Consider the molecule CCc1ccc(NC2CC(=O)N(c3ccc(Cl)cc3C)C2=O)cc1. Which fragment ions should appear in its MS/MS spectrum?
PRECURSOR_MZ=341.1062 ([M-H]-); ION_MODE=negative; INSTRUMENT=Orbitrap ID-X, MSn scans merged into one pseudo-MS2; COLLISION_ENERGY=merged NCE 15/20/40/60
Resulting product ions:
105.071 24 <C8H9->, 120.081 224 <C8H10N->, 131.074 48 <C9H9N->, 140.027 389 <C7H7ClN->, 144.081 54 <C10H10N->, 146.097 451 <C10H12N->, 150.011 222 <C8H5ClN->, 166.006 73 <C8H5ClNO->, 178.006 238 <C9H5ClNO->, 192.021 60 <C10H7ClNO->, 220.016 77 <C11H7ClNO2->, 299.094 1000 <C17H16ClN2O->, 341.104 23 <C19H18ClN2O2->
